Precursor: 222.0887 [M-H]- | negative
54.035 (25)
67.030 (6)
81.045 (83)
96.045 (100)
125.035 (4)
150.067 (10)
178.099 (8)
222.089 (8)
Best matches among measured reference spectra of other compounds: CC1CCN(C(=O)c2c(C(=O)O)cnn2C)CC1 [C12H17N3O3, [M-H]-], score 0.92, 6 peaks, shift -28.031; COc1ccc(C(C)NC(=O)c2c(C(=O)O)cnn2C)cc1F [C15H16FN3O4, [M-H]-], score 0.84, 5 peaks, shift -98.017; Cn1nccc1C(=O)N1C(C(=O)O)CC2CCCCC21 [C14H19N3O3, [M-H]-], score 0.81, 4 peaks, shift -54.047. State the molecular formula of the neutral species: C10H13N3O3. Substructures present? carboxylic acid; amide; pyrrolidine; pyrazole. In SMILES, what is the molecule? Cn1nccc1C(=O)N1CCCC1C(=O)O. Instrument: Orbitrap ID-X. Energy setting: 30% (normalized).
